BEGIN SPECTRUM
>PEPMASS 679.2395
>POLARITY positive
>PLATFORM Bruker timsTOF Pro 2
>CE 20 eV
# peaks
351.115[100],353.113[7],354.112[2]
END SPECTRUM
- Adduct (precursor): [2M+Na]+
- Predicted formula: C18H20N2O2S
- rdbe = 10
